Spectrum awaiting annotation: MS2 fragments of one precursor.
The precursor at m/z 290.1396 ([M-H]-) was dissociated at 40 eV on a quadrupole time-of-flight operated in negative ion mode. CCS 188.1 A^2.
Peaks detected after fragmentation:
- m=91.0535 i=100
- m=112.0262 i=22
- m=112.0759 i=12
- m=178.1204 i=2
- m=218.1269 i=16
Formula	C16H21NO4
Groups	carboxylic acid; amide; benzene ring
Smiles	O=C(CC1CCOCC1)NCCc1ccc(C(=O)O)cc1
Name	4-{2-[2-(oxan-4-yl)acetamido]ethyl}benzoic acid
